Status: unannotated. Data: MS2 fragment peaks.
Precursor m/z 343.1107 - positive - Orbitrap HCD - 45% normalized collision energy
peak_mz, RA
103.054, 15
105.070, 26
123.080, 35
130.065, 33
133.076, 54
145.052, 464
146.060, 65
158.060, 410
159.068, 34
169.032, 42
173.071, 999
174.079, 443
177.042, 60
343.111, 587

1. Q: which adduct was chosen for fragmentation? [M+H]+
2. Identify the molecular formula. C18H18N2O3S
3. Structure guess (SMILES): Cc1ccc(S(=O)(=O)NCc2cncc(-c3ccco3)c2)cc1C
